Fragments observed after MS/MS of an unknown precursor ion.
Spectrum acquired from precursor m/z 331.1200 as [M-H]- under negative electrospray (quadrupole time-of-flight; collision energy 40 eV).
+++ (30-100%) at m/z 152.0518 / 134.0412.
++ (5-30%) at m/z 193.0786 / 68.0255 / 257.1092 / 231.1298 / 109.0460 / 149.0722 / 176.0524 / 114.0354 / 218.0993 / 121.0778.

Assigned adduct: [M-H]-. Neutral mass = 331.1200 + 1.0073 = 332.1273 Da.
Got 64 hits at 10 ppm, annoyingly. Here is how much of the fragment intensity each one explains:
C10H18FN8O2P -0.5 ppm, 100%
C9H14F2N10O2 +1.1 ppm, 96%
C16H17FN4O3 -3.6 ppm, 100%
C14H16F4N4O +3.8 ppm, 92%
C9H17FN10OS -5.7 ppm, 96%
Candidate C16H17FN4O3 preferred (-3.6 ppm, RDBE 10); candidates such as C10H18FN8O2P achieve the same coverage only with more heteroatom kinds.
Diagnostic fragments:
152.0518 C8H7FNO-, loss of C8H9N3O2
149.0722 C8H9N2O-, loss of C8H7FN2O2
134.0412 C8H5FN-, loss of C8H11N3O3
109.0460 C7H6F-, loss of C9H10N4O3
68.0255 C2H2N3-, loss of C14H14FNO3
Bond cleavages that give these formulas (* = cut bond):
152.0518 *NC(=O)c1ccc(F)c(C)c1
109.0460 *c1ccc(F)c(C)c1
68.0255 *n1ccnn1
Record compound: (3R,4S)-3-(4-fluoro-3-methylbenzamido)-4-(1H-1,2,3-triazol-1-yl)cyclopentane-1-carboxylic acid [C16H17FN4O3] Cc1cc(C(=O)NC2CC(C(=O)O)CC2n2ccnn2)ccc1F
Exact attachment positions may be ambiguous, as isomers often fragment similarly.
